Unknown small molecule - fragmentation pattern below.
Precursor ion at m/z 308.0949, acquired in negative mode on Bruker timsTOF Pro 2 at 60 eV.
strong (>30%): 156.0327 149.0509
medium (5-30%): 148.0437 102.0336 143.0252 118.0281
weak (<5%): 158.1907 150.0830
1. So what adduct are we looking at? [M-H]-
2. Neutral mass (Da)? 309.1026
3. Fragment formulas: 118.0281 C7H4NO-; 102.0336 C7H4N-
4. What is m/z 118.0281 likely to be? C7H4NO-
5. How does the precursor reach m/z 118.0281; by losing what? C9H7FN4
6. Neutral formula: C16H12FN5O
7. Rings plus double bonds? 13
8. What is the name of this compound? 2-{[1-(2-fluoro-5-methylphenyl)-1H-1,2,3,4-tetrazol-5-yl]methoxy}benzonitrile
9. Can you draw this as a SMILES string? O(Cc1nnnn1-c1cc(C)ccc1F)c1ccccc1C#N
